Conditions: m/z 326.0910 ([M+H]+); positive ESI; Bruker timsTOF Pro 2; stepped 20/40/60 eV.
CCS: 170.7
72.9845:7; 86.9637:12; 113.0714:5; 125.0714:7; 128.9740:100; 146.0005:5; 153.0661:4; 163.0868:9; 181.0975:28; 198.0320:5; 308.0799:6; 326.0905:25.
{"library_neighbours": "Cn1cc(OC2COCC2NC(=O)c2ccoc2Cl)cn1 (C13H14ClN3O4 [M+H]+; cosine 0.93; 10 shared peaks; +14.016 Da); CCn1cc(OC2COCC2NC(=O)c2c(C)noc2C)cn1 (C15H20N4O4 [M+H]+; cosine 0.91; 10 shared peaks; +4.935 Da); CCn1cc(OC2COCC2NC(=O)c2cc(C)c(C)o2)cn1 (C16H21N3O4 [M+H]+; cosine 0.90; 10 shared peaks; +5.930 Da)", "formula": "C14H16ClN3O4", "precursor_ion": "C14H17ClN3O4+", "smiles": "CCn1cc(OC2COCC2NC(=O)c2ccoc2Cl)cn1"}
